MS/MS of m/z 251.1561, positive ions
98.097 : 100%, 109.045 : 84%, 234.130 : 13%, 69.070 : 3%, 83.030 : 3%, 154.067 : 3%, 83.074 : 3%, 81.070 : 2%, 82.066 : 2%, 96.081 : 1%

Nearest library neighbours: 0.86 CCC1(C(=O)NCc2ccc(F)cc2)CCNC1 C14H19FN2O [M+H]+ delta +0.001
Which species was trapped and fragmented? [M+H]+
Q: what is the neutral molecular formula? C14H19FN2O
Peak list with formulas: 234.130 C14H17FNO+; 109.045 C7H6F+; 98.097 C6H12N+; 69.070 C5H9+
Functional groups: amide, secondary amine, benzene ring, piperidine, aryl fluoride
Structure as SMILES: O=C(Cc1ccccc1F)NC1CNCCC1C
MS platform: Bruker timsTOF Pro 2
Energy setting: 40 eV
Collision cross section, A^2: 156.7
